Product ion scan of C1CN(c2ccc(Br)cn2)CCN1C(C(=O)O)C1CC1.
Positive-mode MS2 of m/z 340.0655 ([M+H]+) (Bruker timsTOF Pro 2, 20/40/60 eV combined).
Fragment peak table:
119.0611 4 C7H7N2+
120.0687 3 C7H8N2+
155.9448 19 C5H3BrN+
172.9716 26 C5H6BrN2+
196.9717 6 C7H6BrN2+
198.9874 94 C7H8BrN2+
225.0028 25 C9H10BrN2+
226.0005 8 C8H9BrN3+
242.0297 13 C9H13BrN3+
294.0610 24 C13H17BrN3+
340.0663 100 C14H19BrN3O2+
Collision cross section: 170.2
